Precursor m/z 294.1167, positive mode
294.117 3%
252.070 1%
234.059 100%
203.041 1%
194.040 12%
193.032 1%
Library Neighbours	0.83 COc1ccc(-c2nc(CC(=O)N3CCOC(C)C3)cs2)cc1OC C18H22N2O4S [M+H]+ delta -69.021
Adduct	[M+H]+
Candidate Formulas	C15H19NO3S (+2.9 ppm), C7H15F4N5O3 (-5.7 ppm), C12H23NO3S2 (-8.6 ppm); 25 CHNOPSFCl formulas within 10 ppm
Formula	C15H19NO3S
Fragments	234.059 C12H12NO2S+
Groups	methoxy; benzene ring; thiazole
Smiles	COc1ccc(-c2csc(COC(C)C)n2)cc1OC
Name	4-(3,4-dimethoxyphenyl)-2-[(propan-2-yloxy)methyl]-1,3-thiazole
Instrument	Bruker timsTOF Pro 2
Collision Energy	20 eV
Ccs	171.5
